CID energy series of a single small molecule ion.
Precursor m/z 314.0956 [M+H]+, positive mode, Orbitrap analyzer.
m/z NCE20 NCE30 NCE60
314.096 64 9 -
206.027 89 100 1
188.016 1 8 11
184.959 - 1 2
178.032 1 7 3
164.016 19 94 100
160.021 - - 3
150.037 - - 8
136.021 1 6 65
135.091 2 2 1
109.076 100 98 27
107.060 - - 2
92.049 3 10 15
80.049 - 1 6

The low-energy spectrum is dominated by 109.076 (C6H9N2+), the high-energy spectrum by 164.016 (C8H6NOS+).
1. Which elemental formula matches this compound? C16H15N3O2S
2. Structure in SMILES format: O=C(CC1Sc2ccccc2NC1=O)NCc1cccnc1
3. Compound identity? 2-(3-oxo-3,4-dihydro-2H-1,4-benzothiazin-2-yl)-N-(3-pyridinylmethyl)acetamide
